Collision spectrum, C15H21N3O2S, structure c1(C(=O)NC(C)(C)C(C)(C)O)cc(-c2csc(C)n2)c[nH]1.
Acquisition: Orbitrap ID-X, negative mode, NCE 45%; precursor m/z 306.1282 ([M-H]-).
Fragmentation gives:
mass          norm. int.    annotation
=========================================
41.9981       114           CNO-
122.0064      874
163.0328      999           C8H7N2S-
206.0385      268           C9H8N3OS-
207.0593      93
248.0855      487           C12H14N3OS-
290.0965      217           C14H16N3O2S-
306.1273      249           C15H20N3O2S-
